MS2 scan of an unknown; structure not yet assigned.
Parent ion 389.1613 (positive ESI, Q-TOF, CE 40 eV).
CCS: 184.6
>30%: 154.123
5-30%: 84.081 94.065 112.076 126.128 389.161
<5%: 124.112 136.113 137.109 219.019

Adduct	[M+H]+
Neutral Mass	388.1529
Diagnostic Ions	84.081 = tetrahydropyridinium (piperidine type)
Formula	C19H24ClF3N2O
Rdbe	7
Smiles	C1CC(C(=O)NC2(c3cc(C(F)(F)F)ccc3Cl)CC2)CCN1C(C)C
